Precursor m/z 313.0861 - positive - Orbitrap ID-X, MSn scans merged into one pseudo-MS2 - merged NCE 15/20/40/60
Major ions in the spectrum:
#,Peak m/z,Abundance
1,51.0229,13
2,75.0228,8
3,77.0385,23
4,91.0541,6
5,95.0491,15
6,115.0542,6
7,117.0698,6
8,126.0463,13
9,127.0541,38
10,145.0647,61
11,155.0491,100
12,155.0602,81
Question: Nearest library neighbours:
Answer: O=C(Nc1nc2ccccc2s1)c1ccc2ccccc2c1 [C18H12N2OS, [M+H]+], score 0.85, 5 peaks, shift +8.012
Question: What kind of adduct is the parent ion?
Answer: [M+H]+
Question: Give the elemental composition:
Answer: C14H12N6OS
Question: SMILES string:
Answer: Cn1nnc(NC(=S)NC(=O)c2cccc3ccccc23)n1
